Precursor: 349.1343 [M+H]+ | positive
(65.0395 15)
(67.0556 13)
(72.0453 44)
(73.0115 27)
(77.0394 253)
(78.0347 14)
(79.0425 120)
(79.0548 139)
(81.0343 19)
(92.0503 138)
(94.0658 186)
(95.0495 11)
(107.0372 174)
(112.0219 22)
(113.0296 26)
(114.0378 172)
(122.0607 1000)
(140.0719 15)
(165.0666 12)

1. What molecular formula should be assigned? C16H20N4O3S
2. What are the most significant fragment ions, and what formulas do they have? 122.0607 C7H8NO+, 94.0658 C6H8N+, 77.0394 C6H5+
3. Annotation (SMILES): COc1cccc(CNC(=O)N2CCOC(c3nc(C)cs3)C2)n1
4. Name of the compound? N-[(6-methoxypyridin-2-yl)methyl]-2-(4-methyl-1,3-thiazol-2-yl)morpholine-4-carboxamide
5. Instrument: Bruker timsTOF Pro 2
6. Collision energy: 60 eV
7. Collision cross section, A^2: 175.6
